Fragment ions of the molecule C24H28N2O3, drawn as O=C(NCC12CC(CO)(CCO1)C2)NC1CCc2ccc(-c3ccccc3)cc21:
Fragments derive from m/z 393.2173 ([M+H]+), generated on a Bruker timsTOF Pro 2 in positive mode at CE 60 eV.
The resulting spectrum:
77.040 / 111 (C6H5+)
93.071 / 94 (C7H9+)
95.086 / 84 (C7H11+)
105.070 / 148 (C8H9+)
110.097 / 114 (C7H12N+)
165.071 / 236 (C13H9+)
178.078 / 999 (C14H10+)
193.102 / 220 (C15H13+)
CCS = 194.1
